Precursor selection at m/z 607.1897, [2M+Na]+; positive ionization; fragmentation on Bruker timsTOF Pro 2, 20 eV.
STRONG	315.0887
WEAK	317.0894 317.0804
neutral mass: 292.0994
formula: C13H16N4O2S
fragments: 315.0887 C13H16N4NaO2S+
